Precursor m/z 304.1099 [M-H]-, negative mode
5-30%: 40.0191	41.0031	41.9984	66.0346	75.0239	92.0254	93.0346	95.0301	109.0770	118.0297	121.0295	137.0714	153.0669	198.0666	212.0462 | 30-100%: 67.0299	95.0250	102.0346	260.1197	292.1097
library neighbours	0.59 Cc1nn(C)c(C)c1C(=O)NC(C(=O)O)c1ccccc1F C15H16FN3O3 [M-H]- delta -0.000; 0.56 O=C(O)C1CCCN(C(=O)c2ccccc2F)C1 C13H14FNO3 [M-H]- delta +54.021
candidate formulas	C15H16FN3O3 (-1.3 ppm), C10H17ClFN7O (+1.5 ppm), C9H17FN7O2P (+2.1 ppm); 20 CHNOPSFCl formulas within 5 ppm
formula	C15H16FN3O3
precursor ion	C15H15FN3O3-
fragments	292.1097 C14H15FN3O3-, 260.1197 C14H15FN3O-, 137.0714 C7H9N2O-, 102.0346 C7H4N-, 95.0301 C6H4F-, 95.0250 C4H3N2O-, 92.0254 C4H2N3-, 67.0299 C3H3N2-
neutral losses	CO2 (carbon dioxide) to 260.1197
smiles	CC(C)n1ccc(C(=O)NC(C(=O)O)c2ccccc2F)n1
instrument	Orbitrap ID-X, MSn scans merged into one pseudo-MS2
collision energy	merged NCE 15/20/40/60
